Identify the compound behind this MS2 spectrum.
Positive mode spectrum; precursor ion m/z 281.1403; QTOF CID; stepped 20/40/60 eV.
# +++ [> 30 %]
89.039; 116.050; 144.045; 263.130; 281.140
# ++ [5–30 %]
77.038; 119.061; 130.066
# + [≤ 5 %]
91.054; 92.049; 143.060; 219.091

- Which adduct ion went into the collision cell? [M+H]+
- Neutral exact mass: 280.1324
- Any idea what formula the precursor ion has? C16H17N4O+
- Which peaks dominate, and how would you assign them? 263.130 C16H15N4+, 144.045 C9H6NO+, 116.050 C8H6N+
- Identify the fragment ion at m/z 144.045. C9H6NO+
- Loss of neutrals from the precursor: H2O (water) to 263.130
- List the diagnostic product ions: 77.038 = phenyl
- MolecularFormula: C16H16N4O
- IHD? 11
- Substructures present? amide; nitrile; benzene ring; pyrazole
- Connectivity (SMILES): Cc1ccc(C(=O)Nc2[nH]nc(C3CC3)c2C)cc1C#N
- Which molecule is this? 3-cyano-N-(3-cyclopropyl-4-methyl-1H-pyrazol-5-yl)-4-methylbenzamide
